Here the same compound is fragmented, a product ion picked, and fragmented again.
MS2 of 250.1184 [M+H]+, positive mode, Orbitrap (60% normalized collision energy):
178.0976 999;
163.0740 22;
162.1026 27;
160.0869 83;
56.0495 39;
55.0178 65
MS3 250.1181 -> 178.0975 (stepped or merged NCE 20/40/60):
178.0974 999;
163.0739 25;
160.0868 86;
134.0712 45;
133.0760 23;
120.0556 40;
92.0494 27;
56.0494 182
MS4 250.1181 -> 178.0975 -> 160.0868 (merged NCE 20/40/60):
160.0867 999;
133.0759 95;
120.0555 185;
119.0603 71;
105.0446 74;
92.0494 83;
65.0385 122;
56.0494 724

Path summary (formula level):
C12H16N3O3+ -(C3H4O2)-> C9H12N3O+ -(H2O)-> C9H10N3+
Question: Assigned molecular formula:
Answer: C12H15N3O3
Question: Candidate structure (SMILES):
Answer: Cc1cc(=O)n(CCC(=O)O)c2nn(C)c(C)c12
